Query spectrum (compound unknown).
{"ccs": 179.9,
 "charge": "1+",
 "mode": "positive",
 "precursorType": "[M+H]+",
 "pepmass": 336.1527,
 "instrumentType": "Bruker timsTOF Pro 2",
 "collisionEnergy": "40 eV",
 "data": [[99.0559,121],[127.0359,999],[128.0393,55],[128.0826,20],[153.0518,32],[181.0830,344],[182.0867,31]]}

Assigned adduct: [M+H]+. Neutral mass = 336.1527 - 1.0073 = 335.1454 Da.
Elemental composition C17H19F2N3O2 (+2.7 ppm, RDBE 9), picked from 45 formulas within 10 ppm.
Proposed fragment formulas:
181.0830 C11H11F2+, loss of C6H9N3O2
153.0518 C9H7F2+, loss of C8H13N3O2
127.0359 C7H5F2+, loss of C10H15N3O2
99.0559 C4H7N2O+, loss of C13H13F2NO
Substructures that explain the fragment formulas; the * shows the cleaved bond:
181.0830 *C1(c2cc(F)cc(F)c2)CCCC1
99.0559 *c1nnc(CC)o1
The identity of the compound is CCc1nnc(CNC(=O)C2(c3cc(F)cc(F)c3)CCCC2)o1, formula C17H19F2N3O2.
